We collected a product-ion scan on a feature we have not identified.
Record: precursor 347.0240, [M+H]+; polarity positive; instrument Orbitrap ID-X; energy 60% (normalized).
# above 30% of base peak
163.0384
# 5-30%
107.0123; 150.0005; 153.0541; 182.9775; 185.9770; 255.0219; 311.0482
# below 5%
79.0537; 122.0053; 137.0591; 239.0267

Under [M+H]+, neutral M equals 347.0240 - 1.0073 = 346.0167 Da.
formula_candidates=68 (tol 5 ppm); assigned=C16H11ClN2O3S; error=-3.4 ppm; rdbe=12
Taking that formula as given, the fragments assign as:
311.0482 C16H11N2O3S+, loss of hydrogen chloride (ClH)
255.0219 C13H7N2O2S+, loss of C3H5ClO
239.0267 C13H7N2OS+, loss of C3H5ClO2
182.9775 C7H4ClN2S+, loss of C9H8O3
163.0384 C9H7O3+, loss of C7H5ClN2S
137.0591 C8H9O2+, loss of C8H3ClN2OS
107.0123 C6H3O2+, loss of C10H9ClN2OS
79.0537 C6H7+, loss of C10H5ClN2O3S
Putative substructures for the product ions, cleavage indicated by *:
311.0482 *c1ccc(NC(=O)c2ccc3c(c2)OCCO3)c2scnc12
182.9775 *Nc1ccc(Cl)c2ncsc12
163.0384 *C(=O)c1ccc2c(c1)OCCO2
137.0591 *c1ccc2c(c1)OCCO2
Structure: O=C(Nc1ccc(Cl)c2ncsc12)c1ccc2c(c1)OCCO2 (C16H11ClN2O3S).
